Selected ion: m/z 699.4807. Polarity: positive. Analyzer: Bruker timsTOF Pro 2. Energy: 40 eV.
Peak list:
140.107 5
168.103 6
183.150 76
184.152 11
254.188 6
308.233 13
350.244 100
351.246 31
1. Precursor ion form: [2M+H]+
2. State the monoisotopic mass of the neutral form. 349.2365
3. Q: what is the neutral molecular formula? C19H31N3O3
4. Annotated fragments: 350.244 C19H32N3O3+, 308.233 C17H30N3O2+, 254.188 C13H24N3O2+, 183.150 C10H19N2O+, 168.103 C9H14NO2+
5. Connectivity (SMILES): C(C(=O)N1CCC(NC(=O)C(CC2CCC2)NC(C)=O)C1)C1CCC1
